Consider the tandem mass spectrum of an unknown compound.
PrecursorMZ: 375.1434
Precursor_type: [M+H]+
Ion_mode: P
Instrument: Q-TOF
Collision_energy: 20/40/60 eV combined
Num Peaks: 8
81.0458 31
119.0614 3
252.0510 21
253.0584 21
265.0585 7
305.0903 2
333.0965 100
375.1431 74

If [M+H]+ is correct, the neutral compound is 375.1434 - 1.0073 = 374.1361 Da.
Mass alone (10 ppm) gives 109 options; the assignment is C19H17F3N4O, error +1.8 ppm, RDBE 12.
Sub-formulas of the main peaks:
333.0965 C16H12F3N4O+, loss of propene (C3H6)
265.0585 C13H8F3N2O+, loss of C6H10N2
253.0584 C12H8F3N2O+, loss of C7H10N2
252.0510 C12H7F3N2O+, loss of C7H11N2
Portions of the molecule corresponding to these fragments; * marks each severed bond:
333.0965 *n1nccc1C=C1CCn2c1nc1cc(C(F)(F)F)ccc1c2=O
265.0585 *C=C1CCn2c1nc1cc(C(F)(F)F)ccc1c2=O
Hence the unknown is CC(C)n1nccc1C=C1CCn2c1nc1cc(C(F)(F)F)ccc1c2=O, corresponding to C19H17F3N4O.
